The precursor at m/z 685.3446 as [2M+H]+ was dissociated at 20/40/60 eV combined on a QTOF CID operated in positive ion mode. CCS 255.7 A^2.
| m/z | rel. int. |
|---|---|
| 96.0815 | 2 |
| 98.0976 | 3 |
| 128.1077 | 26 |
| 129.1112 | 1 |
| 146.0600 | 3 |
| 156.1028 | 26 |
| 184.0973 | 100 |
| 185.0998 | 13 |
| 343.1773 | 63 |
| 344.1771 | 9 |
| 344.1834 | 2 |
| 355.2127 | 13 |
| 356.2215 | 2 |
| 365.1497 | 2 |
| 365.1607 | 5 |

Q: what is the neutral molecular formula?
C18H22N4O3
Predicted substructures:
amide; lactam; methoxy; benzene ring; pyrazole
Compound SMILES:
COC1CCCCN(CC(=O)Nc2c[nH]nc2-c2ccccc2)C1=O
